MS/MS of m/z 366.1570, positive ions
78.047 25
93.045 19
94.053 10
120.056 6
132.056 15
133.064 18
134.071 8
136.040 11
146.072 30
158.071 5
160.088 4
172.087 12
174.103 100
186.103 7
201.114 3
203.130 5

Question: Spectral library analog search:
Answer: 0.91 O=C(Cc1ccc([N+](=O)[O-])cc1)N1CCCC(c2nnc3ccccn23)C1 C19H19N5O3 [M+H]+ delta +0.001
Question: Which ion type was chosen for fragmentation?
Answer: [M+H]+
Question: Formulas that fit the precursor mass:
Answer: C19H19N5O3 (+2.6 ppm), C11H26F2N3O6P (-8.2 ppm), C11H26ClF2N5O2S (+9.2 ppm); 72 CHNOPSFCl formulas within 10 ppm
Question: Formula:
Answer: C19H19N5O3
Question: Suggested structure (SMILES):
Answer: O=C(Cc1ccccc1[N+](=O)[O-])N1CCCC(c2nnc3ccccn23)C1
Question: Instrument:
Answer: Bruker timsTOF Pro 2
Question: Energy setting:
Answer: 60 eV
Question: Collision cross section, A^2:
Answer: 173.4
